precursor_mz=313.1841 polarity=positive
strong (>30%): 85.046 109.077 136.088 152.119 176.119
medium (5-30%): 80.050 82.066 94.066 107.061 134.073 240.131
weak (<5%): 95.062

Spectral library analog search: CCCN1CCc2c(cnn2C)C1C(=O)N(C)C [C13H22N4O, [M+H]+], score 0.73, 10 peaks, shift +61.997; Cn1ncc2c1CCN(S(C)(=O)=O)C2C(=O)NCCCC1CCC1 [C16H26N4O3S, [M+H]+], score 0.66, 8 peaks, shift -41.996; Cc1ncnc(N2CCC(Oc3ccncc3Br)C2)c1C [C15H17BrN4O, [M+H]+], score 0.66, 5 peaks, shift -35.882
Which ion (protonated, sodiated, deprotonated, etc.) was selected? [M+H]+
Formulas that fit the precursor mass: C10H20N10O2 (-0.8 ppm), C15H22F2N4O (+2.1 ppm), C17H28O3S (+2.9 ppm), C9H24N6O6 (+3.5 ppm), C13H28O8 (-5.1 ppm); 23 CHNOPSFCl formulas within 10 ppm
Formula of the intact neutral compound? C15H22F2N4O
Predicted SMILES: N(C)(C)C(=O)C1c2cnn(C)c2CCN1CC1CC(F)(F)C1
Known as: 5-[(3,3-difluorocyclobutyl)methyl]-N,N,1-trimethyl-1H,4H,5H,6H,7H-pyrazolo[4,3-c]pyridine-4-carboxamide
MS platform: Bruker timsTOF Pro 2
Which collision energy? 60 eV
Collision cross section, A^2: 171.0
